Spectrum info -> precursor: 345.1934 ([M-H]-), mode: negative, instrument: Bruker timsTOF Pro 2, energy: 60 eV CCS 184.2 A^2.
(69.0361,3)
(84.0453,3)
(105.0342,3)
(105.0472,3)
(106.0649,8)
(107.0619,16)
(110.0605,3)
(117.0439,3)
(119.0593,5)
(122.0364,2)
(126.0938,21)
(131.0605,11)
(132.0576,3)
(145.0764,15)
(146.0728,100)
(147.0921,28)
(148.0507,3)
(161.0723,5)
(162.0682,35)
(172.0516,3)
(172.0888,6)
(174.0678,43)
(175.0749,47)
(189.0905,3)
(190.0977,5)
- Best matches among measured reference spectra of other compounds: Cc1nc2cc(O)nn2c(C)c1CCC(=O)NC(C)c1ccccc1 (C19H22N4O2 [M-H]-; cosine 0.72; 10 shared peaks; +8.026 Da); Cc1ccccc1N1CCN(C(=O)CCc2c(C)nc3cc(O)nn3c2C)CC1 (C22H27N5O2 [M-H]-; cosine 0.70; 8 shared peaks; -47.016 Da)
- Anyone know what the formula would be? C18H26N4O3
- Determine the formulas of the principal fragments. 174.0678 C9H8N3O-, 162.0682 C8H8N3O-, 146.0728 C8H8N3-, 145.0764 C9H9N2-, 126.0938 C7H12NO-
- m/z 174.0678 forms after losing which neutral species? C9H17NO2
- Translate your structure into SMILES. Cc1nc2cc(O)nn2c(C)c1CCC(=O)NC1CC(C)OC(C)C1
